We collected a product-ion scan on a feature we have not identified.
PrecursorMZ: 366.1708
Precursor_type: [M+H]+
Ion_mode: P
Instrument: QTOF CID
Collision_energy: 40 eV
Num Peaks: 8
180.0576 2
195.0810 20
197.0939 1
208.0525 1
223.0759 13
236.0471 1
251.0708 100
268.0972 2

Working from [M+H]+: M = 366.1708 - 1.0073 = 365.1635 Da.
61 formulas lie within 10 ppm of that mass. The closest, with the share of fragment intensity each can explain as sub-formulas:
C15H29ClN3O3P 0.0 ppm, 97%
C15H23N7O2S +0.4 ppm, 99%
C13H25FN5O4P +1.9 ppm, 98%
C22H23NO4 +2.2 ppm, 100%
C20H20FN5O -4.6 ppm, 99%
Top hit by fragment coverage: C22H23NO4 [+2.2 ppm, RDBE 12]
Assigned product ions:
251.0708 C16H11O3+, loss of C6H13NO
223.0759 C15H11O2+, loss of C7H13NO2
195.0810 C14H11O+, loss of C8H13NO3
Annotation: c1ccccc1-c1c(C(=O)NC(C)C2CCCO2)oc2cc(OC)ccc12, C22H23NO4
